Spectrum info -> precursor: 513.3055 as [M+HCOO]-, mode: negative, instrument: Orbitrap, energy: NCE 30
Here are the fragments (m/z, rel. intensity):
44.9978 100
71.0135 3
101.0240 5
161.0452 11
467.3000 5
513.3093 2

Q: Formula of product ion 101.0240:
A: C4H5O3-
Q: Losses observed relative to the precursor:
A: CH2O2 (formic acid from the adduct) to 467.3000
Q: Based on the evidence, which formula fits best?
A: C26H44O7
Q: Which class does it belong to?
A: Lipids and lipid-like molecules > Prenol lipids > Terpene glycosides
Q: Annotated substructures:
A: alcohol, glycoside
Q: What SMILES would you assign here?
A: CC1(O)CC23CCC4C(C)(C)C(OC5OC(CO)C(O)C(O)C5O)CCC4(C)C2CCC1C3
Q: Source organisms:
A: Smallanthus macvaughii
